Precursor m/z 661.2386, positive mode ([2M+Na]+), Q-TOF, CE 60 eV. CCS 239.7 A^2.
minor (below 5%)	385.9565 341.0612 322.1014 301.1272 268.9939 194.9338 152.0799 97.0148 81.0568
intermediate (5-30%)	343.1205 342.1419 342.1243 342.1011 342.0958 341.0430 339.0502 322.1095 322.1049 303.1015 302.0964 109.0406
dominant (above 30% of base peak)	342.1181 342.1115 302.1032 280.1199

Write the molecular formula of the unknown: C15H15F2N5O. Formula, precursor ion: C30H30F4N10NaO2+. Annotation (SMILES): CN(Cc1nc2ccccc2n1C(F)F)C(=O)c1cnn(C)c1.
